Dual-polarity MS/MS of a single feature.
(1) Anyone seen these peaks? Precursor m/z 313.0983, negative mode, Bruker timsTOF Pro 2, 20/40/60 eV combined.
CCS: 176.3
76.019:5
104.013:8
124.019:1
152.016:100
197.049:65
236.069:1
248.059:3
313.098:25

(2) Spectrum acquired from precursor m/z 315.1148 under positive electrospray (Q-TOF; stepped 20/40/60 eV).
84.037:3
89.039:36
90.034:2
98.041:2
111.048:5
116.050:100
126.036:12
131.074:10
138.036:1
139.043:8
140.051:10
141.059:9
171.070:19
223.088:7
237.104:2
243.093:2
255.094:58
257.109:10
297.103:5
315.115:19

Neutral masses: 314.1056 from 313.0983 as [M-H]-, 314.1075 from 315.1148 as [M+H]+.
- Formula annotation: C17H15FN2O3
- Fragment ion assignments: from the [M+H]+ precursor, 255.094 C15H12FN2O+, 171.070 C8H10FNO2+, 140.051 C7H7FNO+, 126.036 C6H5FNO+, 89.039 C7H5+
- Structure, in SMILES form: COCC(=O)Nc1ccc(OCc2cccc(C#N)c2)c(F)c1
